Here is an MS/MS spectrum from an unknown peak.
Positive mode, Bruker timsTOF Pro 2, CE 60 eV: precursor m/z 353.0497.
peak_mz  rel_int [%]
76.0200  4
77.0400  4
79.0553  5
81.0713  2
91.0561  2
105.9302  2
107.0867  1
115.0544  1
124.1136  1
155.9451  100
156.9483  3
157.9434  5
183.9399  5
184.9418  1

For [M+H]+ the neutral molecule weighs 353.0497 - 1.0073 = 352.0424.
Elemental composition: C15H17BrN2O3, +0.5 ppm, RDBE 8.
What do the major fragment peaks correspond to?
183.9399 C6H3BrNO+, loss of C9H15NO2
155.9451 C5H3BrN+, loss of C10H15NO3
79.0553 C6H7+, loss of C9H11BrN2O3
77.0400 C6H5+, loss of C9H13BrN2O3
76.0200 C5H2N+, loss of C10H16BrNO3
Structural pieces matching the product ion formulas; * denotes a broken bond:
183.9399 *C(=O)c1ccc(Br)cn1
155.9451 *c1ccc(Br)cn1
79.0553 *C1CCCCC1*
76.0200 *c1ccc(*)nc1
Solution: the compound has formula C15H17BrN2O3 and SMILES O=C(O)C1CC2CCCCC2N1C(=O)c1ccc(Br)cn1.
